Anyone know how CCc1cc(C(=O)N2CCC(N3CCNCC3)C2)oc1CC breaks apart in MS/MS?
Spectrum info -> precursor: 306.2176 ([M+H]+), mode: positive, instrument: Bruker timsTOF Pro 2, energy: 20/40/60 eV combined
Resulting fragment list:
306.218 ... 68 C17H28N3O2+ | 278.187 ... 6 C15H24N3O2+ | 220.134 ... 22 C13H18NO2+ | 194.119 ... 5 C11H16NO2+ | 182.129 ... 15 C9H16N3O+ | 154.098 ... 3 C7H12N3O+ | 151.076 ... 100 C9H11O2+ | 96.045 ... 4 C5H6NO+ | 95.086 ... 10 C7H11+ | 80.062 ... 2 C6H8+ | 67.055 ... 3 C5H7+
Ion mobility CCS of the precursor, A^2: 176.5
